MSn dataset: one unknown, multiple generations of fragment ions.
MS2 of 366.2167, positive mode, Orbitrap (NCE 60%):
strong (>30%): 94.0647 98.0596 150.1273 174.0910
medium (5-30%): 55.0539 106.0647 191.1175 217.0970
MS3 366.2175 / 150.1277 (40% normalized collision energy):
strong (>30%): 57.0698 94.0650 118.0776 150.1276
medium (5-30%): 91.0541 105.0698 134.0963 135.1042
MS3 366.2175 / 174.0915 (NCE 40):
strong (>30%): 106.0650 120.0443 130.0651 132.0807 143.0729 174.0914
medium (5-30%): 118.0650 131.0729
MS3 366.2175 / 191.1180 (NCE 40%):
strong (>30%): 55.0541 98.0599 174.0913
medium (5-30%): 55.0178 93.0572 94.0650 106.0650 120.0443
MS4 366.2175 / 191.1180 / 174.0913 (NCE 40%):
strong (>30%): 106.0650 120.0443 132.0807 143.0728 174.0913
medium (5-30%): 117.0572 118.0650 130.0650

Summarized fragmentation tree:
C22H28N3O2+, minus C12H12N2O2 gives C10H16N+
C22H28N3O2+, minus C11H16N2O gives C11H12NO+
C22H28N3O2+, minus C11H13NO gives C11H15N2O+, minus H3N gives C11H12NO+
ADDUCT	[M+H]+
FORMULA	C22H27N3O2
SMILES	c1cc(NC(=O)NCC2CC(=O)N(c3ccccc3)C2)ccc1C(C)(C)C
